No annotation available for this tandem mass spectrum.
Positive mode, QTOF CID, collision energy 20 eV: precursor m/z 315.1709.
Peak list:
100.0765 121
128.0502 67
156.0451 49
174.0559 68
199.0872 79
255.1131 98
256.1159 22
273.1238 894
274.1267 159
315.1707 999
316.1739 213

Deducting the [M+H]+ adduct from the precursor gives 315.1709 - 1.0073 = 314.1636 Da.
10 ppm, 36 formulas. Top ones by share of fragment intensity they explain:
C11H22N8OS -0.3 ppm, 67%
C18H22N2O3 +1.8 ppm, 78%
C8H20F2N8O3 +3.1 ppm, 74%
The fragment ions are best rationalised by C18H22N2O3 (delta +1.8 ppm, RDBE 9).
Interpreting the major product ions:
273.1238 C15H17N2O3+, loss of propene (C3H6)
255.1131 C15H15N2O2+, loss of C3H8O
199.0872 C12H11N2O+, loss of C6H12O2
128.0502 C9H6N+, loss of C9H17NO3
100.0765 C5H10NO+, loss of C13H13NO2; methylene-morpholinium
Annotated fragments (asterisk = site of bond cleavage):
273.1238 *OCC1CN(C(=O)c2ccc3ccccc3n2)CCO1
255.1131 *CC1CN(C(=O)c2ccc3ccccc3n2)CCO1
128.0502 *c1ccc2ccccc2n1
100.0765 *CC1CN(*)CCO1
Our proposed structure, CC(C)OCC1CN(C(=O)c2ccc3ccccc3n2)CCO1, matches the formula C18H22N2O3.
